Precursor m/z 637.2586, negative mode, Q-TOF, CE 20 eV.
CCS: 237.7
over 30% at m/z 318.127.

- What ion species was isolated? [2M-H]-
- Assigned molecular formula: C16H18FN3O3
